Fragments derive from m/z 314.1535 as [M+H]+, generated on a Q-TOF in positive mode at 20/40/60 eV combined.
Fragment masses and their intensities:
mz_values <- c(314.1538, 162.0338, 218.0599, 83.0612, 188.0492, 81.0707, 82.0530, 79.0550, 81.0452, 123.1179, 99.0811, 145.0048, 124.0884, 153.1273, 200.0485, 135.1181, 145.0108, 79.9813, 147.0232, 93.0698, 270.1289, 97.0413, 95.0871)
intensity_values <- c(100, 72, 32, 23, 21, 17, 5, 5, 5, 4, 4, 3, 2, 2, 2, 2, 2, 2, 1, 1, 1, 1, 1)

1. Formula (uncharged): C14H23N3O3S
2. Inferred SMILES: Cn1nccc1S(=O)(=O)NC1CCOC2(CCCCC2)C1
